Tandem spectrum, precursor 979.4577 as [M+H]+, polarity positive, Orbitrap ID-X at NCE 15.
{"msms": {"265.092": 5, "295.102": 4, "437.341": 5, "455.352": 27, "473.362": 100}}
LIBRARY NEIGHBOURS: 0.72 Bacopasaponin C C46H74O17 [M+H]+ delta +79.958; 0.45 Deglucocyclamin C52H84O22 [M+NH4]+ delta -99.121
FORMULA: C46H74O20S
FRAGMENTS: 473.362 C30H49O4+, 455.352 C30H47O3+, 437.341 C30H45O2+
RDBE: 10
NP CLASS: Terpenoids / Triterpenoids
SMILES: CC(C)=CC1COC23CC4(CO2)C(CCC2C5(C)CCC(OC6OCC(O)C(OC7OC(COS(=O)(=O)O)C(O)C(O)C7O)C6OC6OC(CO)C(O)C6O)C(C)(C)C5CCC24C)C3C1(C)O
NAME: Bacopaside I
